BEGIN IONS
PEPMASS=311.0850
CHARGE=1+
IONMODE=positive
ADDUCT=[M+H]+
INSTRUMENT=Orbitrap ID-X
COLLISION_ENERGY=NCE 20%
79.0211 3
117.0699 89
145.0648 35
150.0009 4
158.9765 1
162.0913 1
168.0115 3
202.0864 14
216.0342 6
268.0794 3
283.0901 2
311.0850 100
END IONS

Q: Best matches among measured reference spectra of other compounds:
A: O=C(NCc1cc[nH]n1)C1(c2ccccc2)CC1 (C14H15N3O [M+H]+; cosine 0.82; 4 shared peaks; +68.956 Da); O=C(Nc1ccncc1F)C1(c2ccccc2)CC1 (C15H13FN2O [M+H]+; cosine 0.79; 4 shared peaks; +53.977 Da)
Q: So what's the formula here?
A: C17H14N2O2S
Q: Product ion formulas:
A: 216.0342 C11H8N2OS+, 150.0009 C7H4NOS+, 145.0648 C10H9O+, 117.0699 C9H9+
Q: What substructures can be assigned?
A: amide; benzene ring; thiophene
Q: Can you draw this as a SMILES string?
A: o1nc(-c2ccsc2)cc1NC(=O)C1(c2ccccc2)CC1
Q: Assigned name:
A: 1-PHENYL-N-[3-(THIOPHEN-3-YL)-1,2-OXAZOL-5-YL]CYCLOPROPANE-1-CARBOXAMIDE
